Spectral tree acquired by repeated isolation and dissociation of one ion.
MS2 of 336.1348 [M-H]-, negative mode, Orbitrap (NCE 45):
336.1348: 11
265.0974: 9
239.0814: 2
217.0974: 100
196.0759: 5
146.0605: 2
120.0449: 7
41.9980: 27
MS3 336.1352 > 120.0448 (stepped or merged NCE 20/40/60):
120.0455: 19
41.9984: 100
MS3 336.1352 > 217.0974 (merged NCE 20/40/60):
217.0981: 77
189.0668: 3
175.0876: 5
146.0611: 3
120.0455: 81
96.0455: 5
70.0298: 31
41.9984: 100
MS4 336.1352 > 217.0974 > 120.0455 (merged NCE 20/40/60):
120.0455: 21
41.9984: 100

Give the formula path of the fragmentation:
C19H18N3O3- -(C12H12N2O2)-> C7H6NO-
C19H18N3O3- -(C7H5NO)-> C12H13N2O2- -(C5H7NO)-> C7H6NO-
1. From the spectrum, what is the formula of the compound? C19H19N3O3
2. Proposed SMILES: O=C1CCN(C(=O)c2ccc(C(=O)Nc3ccccc3)cc2)CCN1
